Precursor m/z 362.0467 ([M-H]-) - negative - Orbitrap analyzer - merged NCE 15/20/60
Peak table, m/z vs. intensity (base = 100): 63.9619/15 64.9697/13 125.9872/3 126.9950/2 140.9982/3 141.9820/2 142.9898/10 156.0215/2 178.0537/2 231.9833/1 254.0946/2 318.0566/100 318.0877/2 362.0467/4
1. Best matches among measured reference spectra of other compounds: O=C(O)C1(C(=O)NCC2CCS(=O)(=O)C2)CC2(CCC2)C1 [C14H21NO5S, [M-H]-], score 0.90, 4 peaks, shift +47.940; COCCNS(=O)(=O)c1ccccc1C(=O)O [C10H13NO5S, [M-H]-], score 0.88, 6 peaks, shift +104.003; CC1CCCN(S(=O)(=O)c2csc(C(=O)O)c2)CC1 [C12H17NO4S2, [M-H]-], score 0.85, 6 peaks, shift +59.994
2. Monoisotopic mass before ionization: 363.0543
3. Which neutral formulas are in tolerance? C20H10FNO5 (-0.9 ppm), C14H18ClNO6S (-1.0 ppm), C9H15F2N3O8S (-2.2 ppm); 62 CHNOPSFCl formulas within 5 ppm
4. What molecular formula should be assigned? C14H18ClNO6S
5. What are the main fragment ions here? 318.0566 C13H17ClNO4S-; 64.9697 HO2S-; 63.9619 O2S-
6. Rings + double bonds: 6
7. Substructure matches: carboxylic acid, methoxy, sulfonamide, benzene ring, aryl chloride
8. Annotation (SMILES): COc1cc(S(=O)(=O)NC(C)C2CCOC2)c(Cl)cc1C(=O)O
